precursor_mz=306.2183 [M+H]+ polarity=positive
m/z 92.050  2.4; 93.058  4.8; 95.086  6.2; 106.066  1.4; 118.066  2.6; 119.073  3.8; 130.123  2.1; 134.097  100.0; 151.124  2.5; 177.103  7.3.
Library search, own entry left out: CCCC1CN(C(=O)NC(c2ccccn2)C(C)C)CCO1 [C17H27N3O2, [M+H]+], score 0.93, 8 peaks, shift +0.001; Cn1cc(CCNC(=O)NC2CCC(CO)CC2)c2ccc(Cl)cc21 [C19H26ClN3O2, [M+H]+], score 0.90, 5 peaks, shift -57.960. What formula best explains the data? C17H27N3O2. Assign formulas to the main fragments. 177.103 C10H13N2O+; 134.097 C9H12N+; 95.086 C7H11+. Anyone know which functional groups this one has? alcohol; urea; pyridine. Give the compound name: 3-[2-(hydroxymethyl)cyclohexyl]-1-[2-methyl-1-(pyridin-2-yl)propyl]urea. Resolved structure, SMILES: CC(C)C(NC(=O)NC1CCCCC1CO)c1ccccn1. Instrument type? Bruker timsTOF Pro 2. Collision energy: 40 eV. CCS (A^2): 175.5.
